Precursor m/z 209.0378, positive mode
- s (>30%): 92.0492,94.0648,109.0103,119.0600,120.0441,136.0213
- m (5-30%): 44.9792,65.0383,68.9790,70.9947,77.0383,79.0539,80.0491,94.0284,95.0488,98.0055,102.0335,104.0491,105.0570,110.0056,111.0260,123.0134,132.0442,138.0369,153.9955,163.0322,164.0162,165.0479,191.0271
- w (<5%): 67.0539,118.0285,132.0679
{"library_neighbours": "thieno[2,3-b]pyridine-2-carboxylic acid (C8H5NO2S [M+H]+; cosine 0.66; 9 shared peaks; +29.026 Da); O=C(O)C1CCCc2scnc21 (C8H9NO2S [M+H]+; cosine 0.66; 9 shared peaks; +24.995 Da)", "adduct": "[M+H]+", "neutral_mass": "208.0306", "candidate_formulas": "C9H8N2O2S (-0.6 ppm), C7H2F2N6 (-1.8 ppm), C9H5F5 (-3.0 ppm), C6H6F2N2O4 (+4.6 ppm); 6 CHNOPSFCl formulas within 5 ppm", "formula": "C9H8N2O2S", "neutral_losses": "H2O (water) to 191.0271; CO2 (carbon dioxide) to 165.0479; CH2O2 (formic acid (or H2O + CO)) to 163.0322", "smiles": "c1[nH]cc(-c2scnc2C)c1C(=O)O", "instrument": "Orbitrap ID-X", "collision_energy": "60% (normalized)"}
